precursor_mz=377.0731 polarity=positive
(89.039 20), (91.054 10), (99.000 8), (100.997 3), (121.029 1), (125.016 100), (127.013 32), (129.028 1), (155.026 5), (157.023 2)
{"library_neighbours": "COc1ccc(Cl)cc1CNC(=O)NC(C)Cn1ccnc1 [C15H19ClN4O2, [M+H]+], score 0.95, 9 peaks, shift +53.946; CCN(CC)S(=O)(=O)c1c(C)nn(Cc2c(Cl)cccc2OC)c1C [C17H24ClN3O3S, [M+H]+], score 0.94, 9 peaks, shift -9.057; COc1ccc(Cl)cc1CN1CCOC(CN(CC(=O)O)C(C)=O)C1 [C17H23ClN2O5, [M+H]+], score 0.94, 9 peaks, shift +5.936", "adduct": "[M+H]+", "formula": "C18H17ClN2O3S", "diagnostic_ions": "125.016 = chlorobenzyl, 91.054 = benzyl/tropylium", "rdbe": "11", "smiles": "CCOc1ccccc1-c1nnc(SCc2c(Cl)cccc2OC)o1", "instrument": "Bruker timsTOF Pro 2", "collision_energy": "60 eV", "ccs": "185.8"}
